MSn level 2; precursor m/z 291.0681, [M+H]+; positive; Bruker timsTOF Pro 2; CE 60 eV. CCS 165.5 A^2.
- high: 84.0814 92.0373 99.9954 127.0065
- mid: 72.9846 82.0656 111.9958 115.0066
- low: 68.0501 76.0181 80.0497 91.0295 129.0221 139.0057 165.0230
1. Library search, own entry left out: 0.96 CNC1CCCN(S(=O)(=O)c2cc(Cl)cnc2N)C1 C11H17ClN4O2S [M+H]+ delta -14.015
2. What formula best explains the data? C10H15ClN4O2S
3. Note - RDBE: 5
4. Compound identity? 3-[(3-aminopiperidin-1-yl)sulfonyl]-5-chloropyridin-2-amine
5. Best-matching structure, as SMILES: C1CC(N)CN(S(=O)(=O)c2cc(Cl)cnc2N)C1
